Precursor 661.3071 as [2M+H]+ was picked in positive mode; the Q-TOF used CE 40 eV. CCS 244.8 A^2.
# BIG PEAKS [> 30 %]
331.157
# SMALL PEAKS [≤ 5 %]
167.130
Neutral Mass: 330.1492
Formula: C17H19FN4O2
Fragments: 331.157 C17H20FN4O2+
Smiles: Cn1c(CNC(=O)C2Cc3cccc(F)c3O2)nnc1C1CCC1
